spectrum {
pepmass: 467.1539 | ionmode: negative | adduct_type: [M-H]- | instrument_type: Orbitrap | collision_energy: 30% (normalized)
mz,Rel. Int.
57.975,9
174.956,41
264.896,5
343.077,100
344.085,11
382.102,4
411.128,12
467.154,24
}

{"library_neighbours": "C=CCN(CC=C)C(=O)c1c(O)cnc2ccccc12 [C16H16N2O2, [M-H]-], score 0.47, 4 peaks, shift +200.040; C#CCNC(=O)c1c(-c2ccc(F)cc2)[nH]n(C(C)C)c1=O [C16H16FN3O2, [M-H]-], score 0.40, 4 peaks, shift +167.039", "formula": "C27H24N4O2S", "fragments": "411.128 C24H19N4OS-, 382.102 C23H16N3OS-", "groups": "amide; alcohol; tertiary amine; benzene ring; pyrrolidine; imidazole; thiazole", "smiles": "O=C(Nc1ccccc1-c1cn2c(CN3CCC(O)C3)csc2n1)c1ccc2ccccc2c1"}
